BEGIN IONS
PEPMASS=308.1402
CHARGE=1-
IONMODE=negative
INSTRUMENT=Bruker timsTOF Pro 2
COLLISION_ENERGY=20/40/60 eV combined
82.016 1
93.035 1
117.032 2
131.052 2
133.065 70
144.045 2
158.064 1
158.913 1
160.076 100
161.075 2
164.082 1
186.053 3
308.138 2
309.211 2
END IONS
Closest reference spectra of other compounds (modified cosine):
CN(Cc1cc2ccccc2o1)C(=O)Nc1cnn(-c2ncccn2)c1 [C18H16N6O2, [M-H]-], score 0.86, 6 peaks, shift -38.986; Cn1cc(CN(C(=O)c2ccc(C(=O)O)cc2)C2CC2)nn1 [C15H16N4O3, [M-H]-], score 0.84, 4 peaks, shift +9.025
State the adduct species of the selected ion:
[M-H]-
Q: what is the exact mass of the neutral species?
309.1477
Elemental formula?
C18H19N3O2
Composition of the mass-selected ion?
C18H18N3O2-
Give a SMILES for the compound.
Cc1ccc(CNC(=O)NCc2oc3ccccc3c2C)cn1
